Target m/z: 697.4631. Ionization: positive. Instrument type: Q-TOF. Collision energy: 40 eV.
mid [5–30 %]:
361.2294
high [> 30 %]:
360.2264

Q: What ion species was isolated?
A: [2M+Na]+
Q: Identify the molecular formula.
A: C18H31N3O3
